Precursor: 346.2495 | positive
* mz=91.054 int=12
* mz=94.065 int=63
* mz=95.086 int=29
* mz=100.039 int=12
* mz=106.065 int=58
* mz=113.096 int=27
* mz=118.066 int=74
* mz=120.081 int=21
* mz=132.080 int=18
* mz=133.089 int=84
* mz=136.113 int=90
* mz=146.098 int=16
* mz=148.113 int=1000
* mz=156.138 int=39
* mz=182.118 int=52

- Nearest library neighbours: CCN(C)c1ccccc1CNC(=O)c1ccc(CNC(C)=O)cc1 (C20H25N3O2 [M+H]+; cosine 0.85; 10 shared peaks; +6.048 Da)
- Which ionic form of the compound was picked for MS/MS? [M+H]+
- State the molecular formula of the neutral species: C20H31N3O2
- Enter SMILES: c1cc(NCCC)ccc1CNC(=O)N1CCOC2(CCCCC2)C1
- Instrument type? Bruker timsTOF Pro 2
- CE: 40 eV
- CCS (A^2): 190.3
